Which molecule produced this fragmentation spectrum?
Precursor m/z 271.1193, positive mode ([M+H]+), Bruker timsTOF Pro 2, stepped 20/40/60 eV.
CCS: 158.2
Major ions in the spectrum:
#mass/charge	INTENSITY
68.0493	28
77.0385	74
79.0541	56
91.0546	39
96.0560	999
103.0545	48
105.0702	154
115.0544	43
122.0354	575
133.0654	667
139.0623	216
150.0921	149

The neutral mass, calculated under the [M+H]+ assumption, is 271.1193 - 1.0073 = 270.1120 Da.
Taking C14H14N4O2 from the 22 candidates at 10 ppm (+1.3 ppm error, RDBE 10).
Breaking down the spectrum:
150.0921 C9H12NO+, loss of C5H3N3O
139.0623 C5H7N4O+, loss of C9H8O
133.0654 C9H9O+, loss of C5H6N4O
122.0354 C5H4N3O+, loss of C9H11NO
105.0702 C8H9+, loss of C6H6N4O2
103.0545 C8H7+, loss of C6H8N4O2
96.0560 C4H6N3+, loss of C10H9NO2
79.0541 C6H7+, loss of C8H8N4O2
77.0385 C6H5+, loss of C8H10N4O2; phenyl
Taken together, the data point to O=C(Nc1cccnn1)NC1c2ccccc2CC1O (C14H14N4O2).
